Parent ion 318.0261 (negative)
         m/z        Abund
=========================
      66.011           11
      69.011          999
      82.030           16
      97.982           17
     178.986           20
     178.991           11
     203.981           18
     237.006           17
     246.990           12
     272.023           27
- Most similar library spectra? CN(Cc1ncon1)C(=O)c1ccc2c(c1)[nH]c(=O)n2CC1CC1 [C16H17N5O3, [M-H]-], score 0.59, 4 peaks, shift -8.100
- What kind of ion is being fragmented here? [M-H]-
- Candidate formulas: C12H9ClF3N3O2 (-0.5 ppm), C10H5F4N5O3 (+1.6 ppm), C15H10FNO4S (+6.0 ppm), C13H10N3O5P (-7.6 ppm), C13H10FN5S2 (-8.7 ppm); 75 CHNOPSFCl formulas within 10 ppm
- What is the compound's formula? C12H9ClF3N3O2
- Determine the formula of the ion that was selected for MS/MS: C12H8ClF3N3O2-
- Which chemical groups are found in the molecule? amide, benzene ring, trifluoromethyl, aryl chloride
- Propose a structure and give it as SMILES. CC(NC(=O)c1cc(Cl)cc(C(F)(F)F)c1)c1ncon1
- Which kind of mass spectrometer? Bruker timsTOF Pro 2
- Energy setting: 40 eV
- Collision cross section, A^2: 165.8
